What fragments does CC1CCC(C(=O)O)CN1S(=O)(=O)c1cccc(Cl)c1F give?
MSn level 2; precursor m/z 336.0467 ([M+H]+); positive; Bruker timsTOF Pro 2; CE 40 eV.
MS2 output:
strong (>30%): 128.9904 [C6H3ClF+] 192.9524 [C6H3ClFO2S+]
medium (5-30%): 81.0703 [C6H9+] 109.0650 [C7H9O+] 128.0712 [C6H10NO2+] 156.9967 221.9785 [C7H6ClFNO2S+] 235.9946 [C8H8ClFNO2S+] 290.0415 [C12H14ClFNO2S+]
weak (<5%): 96.0812 [C6H10N+] 97.0889 [C6H11N+]
